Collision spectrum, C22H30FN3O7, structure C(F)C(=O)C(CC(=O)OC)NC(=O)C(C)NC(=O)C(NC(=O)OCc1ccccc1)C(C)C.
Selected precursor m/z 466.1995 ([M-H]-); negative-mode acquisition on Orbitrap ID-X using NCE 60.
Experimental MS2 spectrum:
41.998 (8, CNO-), 68.014 (4, C3H2NO-), 97.004 (3), 110.024 (100, C5H4NO2-), 113.036 (3, C4H5N2O2-), 141.067 (16, C6H9N2O2-), 142.051 (4, C6H8NO3-), 169.049 (10), 169.098 (4, C8H13N2O2-), 212.104 (4, C9H14N3O3-)
